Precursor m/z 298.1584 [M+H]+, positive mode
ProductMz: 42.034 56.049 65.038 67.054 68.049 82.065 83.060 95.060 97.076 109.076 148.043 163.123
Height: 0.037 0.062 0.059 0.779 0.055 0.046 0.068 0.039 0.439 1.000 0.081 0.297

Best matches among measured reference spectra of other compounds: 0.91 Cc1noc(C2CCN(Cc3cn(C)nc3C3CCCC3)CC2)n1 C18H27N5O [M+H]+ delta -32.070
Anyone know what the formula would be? C14H23N3O2S
Exercise: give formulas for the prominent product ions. 163.123 C10H15N2+; 148.043 C5H10NO2S+; 109.076 C6H9N2+; 97.076 C5H9N2+; 67.054 C5H7+
Give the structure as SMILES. Cn1cc(CN2CCS(=O)(=O)CC2)c(C2CCCC2)n1
Instrument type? Orbitrap ID-X
Energy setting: NCE 60%
